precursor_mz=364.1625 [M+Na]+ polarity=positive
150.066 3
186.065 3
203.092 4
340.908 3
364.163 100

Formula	C19H23N3O3
Groups	amide; benzene ring; pyrrolidine; pyrimidine
Smiles	N1(C(=O)COc2ccc(C(C)C)cc2)CCC(Oc2ncccn2)C1
Instrument	Orbitrap ID-X
Collision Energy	merged NCE 20/45/60
